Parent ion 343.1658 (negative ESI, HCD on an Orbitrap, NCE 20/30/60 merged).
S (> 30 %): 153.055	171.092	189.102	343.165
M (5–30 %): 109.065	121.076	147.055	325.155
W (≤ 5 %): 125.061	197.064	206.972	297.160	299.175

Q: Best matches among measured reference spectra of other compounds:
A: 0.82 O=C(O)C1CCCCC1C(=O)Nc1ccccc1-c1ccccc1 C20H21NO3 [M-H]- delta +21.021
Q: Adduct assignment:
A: [M-H]-
Q: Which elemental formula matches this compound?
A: C19H24N2O4
Q: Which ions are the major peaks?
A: 189.102 C11H13N2O-; 171.092 C11H11N2-; 153.055 C8H9O3-; 121.076 C7H9N2-; 109.065 C7H9O-
Q: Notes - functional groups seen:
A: carboxylic acid, amide, benzene ring
Q: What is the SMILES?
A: Cc1c(NC(=O)C2CC2)cccc1NC(=O)C1CCCCC1C(=O)O
